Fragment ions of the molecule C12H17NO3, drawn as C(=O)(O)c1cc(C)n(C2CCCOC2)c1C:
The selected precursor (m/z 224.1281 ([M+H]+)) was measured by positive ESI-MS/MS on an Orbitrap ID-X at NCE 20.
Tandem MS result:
strong (>30%): 180.138 224.128
medium (5-30%): 96.081 85.065 67.054 108.081 57.070
weak (<5%): 43.018 140.071 162.128 206.118 110.096
